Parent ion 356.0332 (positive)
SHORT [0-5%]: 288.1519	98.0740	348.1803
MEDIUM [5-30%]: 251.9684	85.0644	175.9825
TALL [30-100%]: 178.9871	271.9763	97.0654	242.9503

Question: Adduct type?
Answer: [M+H-H2O]+
Question: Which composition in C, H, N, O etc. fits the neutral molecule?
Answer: C13H15ClF3NO4S
Question: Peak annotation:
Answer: 271.9763 C8H6ClF3NO2S+, 242.9503 C7H3ClF3O2S+, 178.9871 C7H3ClF3+, 97.0654 C6H9O+, 85.0644 C5H9O+
Question: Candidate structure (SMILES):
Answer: CC1OCCC1(O)CNS(=O)(=O)c1ccc(Cl)cc1C(F)(F)F
Question: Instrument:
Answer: Bruker timsTOF Pro 2
Question: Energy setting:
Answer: stepped 20/40/60 eV
Question: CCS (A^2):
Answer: 167.4
